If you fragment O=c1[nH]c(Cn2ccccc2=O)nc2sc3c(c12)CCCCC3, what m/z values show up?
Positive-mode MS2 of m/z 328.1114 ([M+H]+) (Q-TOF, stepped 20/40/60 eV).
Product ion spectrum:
233.075;100
328.112;58
216.048;13
191.065;10
179.028;9
192.047;7
147.027;6
206.064;5
152.017;5
190.069;4
188.053;3
205.044;3
164.052;3
175.024;2
158.084;2
130.066;2
176.038;2
CCS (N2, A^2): 174.3
